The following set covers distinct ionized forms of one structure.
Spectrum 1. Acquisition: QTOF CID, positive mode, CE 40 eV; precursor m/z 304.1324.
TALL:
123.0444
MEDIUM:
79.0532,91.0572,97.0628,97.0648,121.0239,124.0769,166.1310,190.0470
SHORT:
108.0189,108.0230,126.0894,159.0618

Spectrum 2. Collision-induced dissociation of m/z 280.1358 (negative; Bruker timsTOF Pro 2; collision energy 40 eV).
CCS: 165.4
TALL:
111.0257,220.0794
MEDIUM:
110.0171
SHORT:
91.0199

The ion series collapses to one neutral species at 281.1432 from 304.1324 as [M+Na]+, 281.1431 from 280.1358 as [M-H]-.
- Formula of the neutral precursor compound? C15H20FNO3
- Can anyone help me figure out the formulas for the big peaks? from the [M+Na]+ precursor, 126.0894 C5H13NNaO+, 123.0444 C7H7O2+, 97.0648 C6H9O+, 97.0628 C4H10NaO+, 79.0532 C6H7+
- Structure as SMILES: CCCOC1CCCN(C(=O)c2cc(F)ccc2O)C1
